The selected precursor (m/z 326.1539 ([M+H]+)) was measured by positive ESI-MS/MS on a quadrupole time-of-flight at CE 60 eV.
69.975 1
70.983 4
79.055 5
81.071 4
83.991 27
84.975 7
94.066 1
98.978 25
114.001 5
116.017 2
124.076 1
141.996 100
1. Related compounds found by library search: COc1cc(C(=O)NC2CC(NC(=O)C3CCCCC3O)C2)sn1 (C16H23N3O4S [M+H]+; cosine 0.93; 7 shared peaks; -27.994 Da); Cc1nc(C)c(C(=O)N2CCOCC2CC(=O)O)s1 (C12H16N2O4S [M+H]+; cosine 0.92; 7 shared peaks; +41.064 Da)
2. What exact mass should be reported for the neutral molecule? 325.1460
3. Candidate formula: C15H23N3O3S
4. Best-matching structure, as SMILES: COc1cc(C(=O)NC2CC(N3CCOCC3)C2(C)C)sn1
